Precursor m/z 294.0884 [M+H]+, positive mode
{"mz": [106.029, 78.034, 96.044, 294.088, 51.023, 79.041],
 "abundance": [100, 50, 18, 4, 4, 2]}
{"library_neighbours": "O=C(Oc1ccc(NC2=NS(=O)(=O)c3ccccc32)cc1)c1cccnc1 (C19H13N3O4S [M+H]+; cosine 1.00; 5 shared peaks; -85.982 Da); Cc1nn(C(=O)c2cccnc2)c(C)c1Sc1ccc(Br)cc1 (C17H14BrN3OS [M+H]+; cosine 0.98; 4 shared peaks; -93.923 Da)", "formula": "C16H11N3O3", "fragments": "106.029 C6H4NO+, 78.034 C5H4N+", "class": "Benzopyrans / 1-benzopyrans", "name": "STAT5 Inhibitor", "smiles": "O=C(NN=Cc1coc2ccccc2c1=O)c1cccnc1", "instrument": "Orbitrap ID-X", "collision_energy": "NCE 20/30/60 merged"}
